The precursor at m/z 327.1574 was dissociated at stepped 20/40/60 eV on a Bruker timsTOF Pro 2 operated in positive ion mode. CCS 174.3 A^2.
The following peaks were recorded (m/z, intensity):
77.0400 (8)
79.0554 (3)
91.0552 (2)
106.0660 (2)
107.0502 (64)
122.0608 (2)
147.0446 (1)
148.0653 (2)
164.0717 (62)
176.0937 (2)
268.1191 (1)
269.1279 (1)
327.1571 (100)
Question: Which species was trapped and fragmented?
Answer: [M+H]+
Question: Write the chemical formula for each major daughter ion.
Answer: 164.0717 C9H10NO2+; 107.0502 C7H7O+; 77.0400 C6H5+
Question: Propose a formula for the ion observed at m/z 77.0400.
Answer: C6H5+
Question: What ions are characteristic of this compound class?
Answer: 91.0552 = benzyl/tropylium; 77.0400 = phenyl
Question: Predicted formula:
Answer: C16H18N6O2
Question: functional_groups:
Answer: amide, aniline nitrogen, benzene ring, imidazole, pyrimidine
Question: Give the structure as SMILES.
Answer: CCn1cnc2c(NCc3cccc(OCC(N)=O)c3)ncnc21
Question: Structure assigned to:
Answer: 2-(3-{[(9-ethyl-9H-purin-6-yl)amino]methyl}phenoxy)acetamide
